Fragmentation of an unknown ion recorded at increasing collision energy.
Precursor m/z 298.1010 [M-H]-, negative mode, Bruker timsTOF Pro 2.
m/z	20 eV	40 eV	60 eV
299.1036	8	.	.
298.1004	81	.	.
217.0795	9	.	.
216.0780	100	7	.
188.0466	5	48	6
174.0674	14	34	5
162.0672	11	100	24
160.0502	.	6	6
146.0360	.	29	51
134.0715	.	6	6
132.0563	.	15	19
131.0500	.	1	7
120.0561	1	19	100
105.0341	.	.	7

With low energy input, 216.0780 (C11H10N3O2-) is the prominent product ion; with high energy input, 120.0561 (C6H6N3-) is.
{"formula": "C13H15F2N3O3", "smiles": "C(COCC(F)F)C(=O)Nc1cc(-c2ccc(C)o2)n[nH]1", "name": "3-(2,2-difluoroethoxy)-N-[3-(5-methylfuran-2-yl)-1H-pyrazol-5-yl]propanamide"}
